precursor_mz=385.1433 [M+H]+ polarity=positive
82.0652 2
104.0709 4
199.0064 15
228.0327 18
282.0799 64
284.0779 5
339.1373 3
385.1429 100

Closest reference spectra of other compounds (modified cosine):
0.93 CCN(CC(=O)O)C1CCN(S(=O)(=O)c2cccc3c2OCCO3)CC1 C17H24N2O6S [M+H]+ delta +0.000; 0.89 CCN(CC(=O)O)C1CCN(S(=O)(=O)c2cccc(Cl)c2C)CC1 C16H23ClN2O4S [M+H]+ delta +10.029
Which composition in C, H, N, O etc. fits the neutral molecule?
C17H24N2O6S
Top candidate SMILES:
CCN(CC(=O)O)C1CCN(S(=O)(=O)c2ccc3c(c2)OCCO3)CC1
Which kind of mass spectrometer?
Bruker timsTOF Pro 2
Collision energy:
20 eV
CCS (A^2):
188.8
